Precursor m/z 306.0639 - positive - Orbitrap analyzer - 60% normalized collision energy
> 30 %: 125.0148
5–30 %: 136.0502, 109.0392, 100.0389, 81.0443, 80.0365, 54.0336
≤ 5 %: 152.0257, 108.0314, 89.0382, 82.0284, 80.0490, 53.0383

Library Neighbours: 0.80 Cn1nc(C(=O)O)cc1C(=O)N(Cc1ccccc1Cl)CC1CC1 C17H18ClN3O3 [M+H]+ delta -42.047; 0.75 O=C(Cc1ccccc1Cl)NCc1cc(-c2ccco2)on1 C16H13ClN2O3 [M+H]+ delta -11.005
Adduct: [M+H]+
Candidate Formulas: C14H12ClN3O3 (-0.3 ppm), C12H16FNO3S2 (+3.5 ppm), C9H12ClF4N3O2 (+4.0 ppm); 28 CHNOPSFCl formulas within 5 ppm
Formula: C14H12ClN3O3
Fragments: 136.0502 C6H6N3O+, 125.0148 C7H6Cl+, 109.0392 C5H5N2O+, 81.0443 C4H5N2+, 80.0365 C4H4N2+
Groups: carboxylic acid, amide, benzene ring, aryl chloride
Smiles: O=C(O)CN(Cc1ccc(Cl)cc1)C(=O)c1ccnnc1
